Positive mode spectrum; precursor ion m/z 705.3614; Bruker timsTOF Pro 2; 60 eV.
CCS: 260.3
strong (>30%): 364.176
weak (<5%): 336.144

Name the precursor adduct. [2M+Na]+. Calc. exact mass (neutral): 341.1852. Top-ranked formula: C18H23N5O2. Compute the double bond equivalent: 10. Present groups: amide, pyridine. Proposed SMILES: CCOc1ccc(C(=O)N2CCCN(c3ccc(C)nn3)CC2)cn1. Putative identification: 1-(6-ethoxypyridine-3-carbonyl)-4-(6-methylpyridazin-3-yl)-1,4-diazepane.
